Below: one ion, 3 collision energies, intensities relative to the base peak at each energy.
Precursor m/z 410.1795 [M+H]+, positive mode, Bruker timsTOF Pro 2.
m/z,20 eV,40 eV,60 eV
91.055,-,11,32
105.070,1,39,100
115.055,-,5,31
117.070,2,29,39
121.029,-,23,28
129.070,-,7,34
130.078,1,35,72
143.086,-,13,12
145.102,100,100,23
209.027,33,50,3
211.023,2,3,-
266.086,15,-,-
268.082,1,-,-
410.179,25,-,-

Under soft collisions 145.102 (C11H13+) leads; under hard collisions 105.070 (C8H9+) leads.
{"fragments": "266.086 C13H16NO3S+; 209.027 C10H9O3S+; 145.102 C11H13+; 143.086 C11H11+; 130.078 C10H10+; 129.070 C10H9+; 117.070 C9H9+; 115.055 C9H7+", "formula": "C24H27NO3S", "smiles": "Cc1ccccc1C1CC(N(C(=O)c2ccc(S(=O)(=O)C3CC3)cc2)C2CC2)C1"}
